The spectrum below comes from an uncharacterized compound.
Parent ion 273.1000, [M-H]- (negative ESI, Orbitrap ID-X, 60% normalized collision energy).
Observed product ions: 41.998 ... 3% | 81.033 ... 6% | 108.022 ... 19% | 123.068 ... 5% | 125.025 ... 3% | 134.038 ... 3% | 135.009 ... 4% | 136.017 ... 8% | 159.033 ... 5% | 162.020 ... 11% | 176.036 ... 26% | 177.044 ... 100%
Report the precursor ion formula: C13H13N4O3-
Propose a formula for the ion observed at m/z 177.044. C9H7NO3-
Neutral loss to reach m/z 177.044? C4H6N3
Marker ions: 41.998 = cyanate
Anyone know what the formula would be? C13H14N4O3
What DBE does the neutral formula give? 9
Functional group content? amide; phenol; methoxy; benzene ring
Translate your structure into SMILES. COc1ccc(O)c(C(=O)N2CCn3cnnc3C2)c1
